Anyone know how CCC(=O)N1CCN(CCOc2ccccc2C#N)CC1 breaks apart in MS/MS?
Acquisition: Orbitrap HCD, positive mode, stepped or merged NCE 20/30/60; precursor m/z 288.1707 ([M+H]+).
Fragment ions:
**INTENSE, 30-100%** 232.145 [C13H18N3O+], 288.171 [C16H22N3O2+], 245.129 [C14H17N2O2+]
**MODERATE, 5-30%** 85.076 [C4H9N2+], 70.065 [C4H8N+], 189.102 [C11H13N2O+], 126.091 [C7H12NO+], 57.033 [C3H5O+], 86.084 [C4H10N2+], 56.049 [C3H6N+], 146.060 [C9H8NO+], 44.049 [C2H6N+], 71.073 [C4H9N+], 84.068 [C4H8N2+]
**FAINT, 0-5%** 84.081 [C5H10N+], 57.057 [C3H7N+], 111.080 [C7H11O+], 42.034 [C2H4N+]
